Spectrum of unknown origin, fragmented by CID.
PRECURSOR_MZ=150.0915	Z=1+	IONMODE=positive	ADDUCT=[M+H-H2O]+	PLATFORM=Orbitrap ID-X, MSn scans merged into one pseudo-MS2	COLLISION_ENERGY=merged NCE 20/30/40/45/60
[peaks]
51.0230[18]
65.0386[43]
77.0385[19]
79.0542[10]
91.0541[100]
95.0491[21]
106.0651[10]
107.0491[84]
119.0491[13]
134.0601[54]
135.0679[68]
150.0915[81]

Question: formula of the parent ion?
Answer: C9H12NO+
Question: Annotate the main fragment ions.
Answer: 135.0679 C8H9NO+; 134.0601 C8H8NO+; 119.0491 C8H7O+; 107.0491 C7H7O+; 95.0491 C6H7O+; 91.0541 C7H7+; 77.0385 C6H5+; 65.0386 C5H5+
Question: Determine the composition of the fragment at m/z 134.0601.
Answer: C8H8NO+
Question: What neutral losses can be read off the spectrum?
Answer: CH3 (a methyl radical) to 135.0679, CH5N (methylamine) to 119.0491
Question: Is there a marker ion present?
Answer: 91.0541 = benzyl/tropylium, 77.0385 = phenyl
Question: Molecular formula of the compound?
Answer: C9H13NO2
Question: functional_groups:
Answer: phenol; alcohol; secondary amine; benzene ring
Question: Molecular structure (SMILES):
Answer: CNCC(O)c1ccc(O)cc1
Question: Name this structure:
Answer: (-)-Synephrine
Question: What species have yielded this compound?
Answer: Citrus reticulata, Citrus deliciosa, Zanthoxylum fagara, Tetradium ruticarpum and 5 more
